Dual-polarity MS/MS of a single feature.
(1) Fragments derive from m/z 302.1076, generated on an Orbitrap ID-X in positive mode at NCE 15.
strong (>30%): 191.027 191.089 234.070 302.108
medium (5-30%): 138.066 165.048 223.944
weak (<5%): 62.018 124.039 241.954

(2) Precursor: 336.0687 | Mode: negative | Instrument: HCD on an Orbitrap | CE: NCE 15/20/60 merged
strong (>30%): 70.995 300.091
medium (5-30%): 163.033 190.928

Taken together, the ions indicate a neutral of 301.1003 from 302.1076 as [M+H]+; 301.0993 from 336.0687 as [M+Cl]-.
{"formula": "C14H15N5OS", "fragments": "from the [M+Cl]- precursor, 300.091 C14H14N5OS-; 163.033 C8H7N2S-", "name": "4-methyl-N-[2-(1H-pyrazol-1-yl)ethyl]-2-(1H-pyrrol-1-yl)-1,3-thiazole-5-carboxamide", "smiles": "Cc1nc(-n2cccc2)sc1C(=O)NCCn1cccn1"}
